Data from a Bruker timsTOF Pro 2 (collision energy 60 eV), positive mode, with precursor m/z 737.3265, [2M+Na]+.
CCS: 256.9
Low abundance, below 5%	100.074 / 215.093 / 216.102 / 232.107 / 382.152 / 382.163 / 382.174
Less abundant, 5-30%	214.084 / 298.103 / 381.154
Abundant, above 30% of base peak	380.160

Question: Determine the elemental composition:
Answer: C19H23N3O4
Question: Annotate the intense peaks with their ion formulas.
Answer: 214.084 C11H13NNaO2+
Question: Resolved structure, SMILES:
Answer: COc1ccccc1CC(=O)N1CCOC(C)C1c1nc(C2CC2)no1
Question: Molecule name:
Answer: 1-[(2R,3S)-3-(3-cyclopropyl-1,2,4-oxadiazol-5-yl)-2-methylmorpholin-4-yl]-2-(2-methoxyphenyl)ethan-1-one
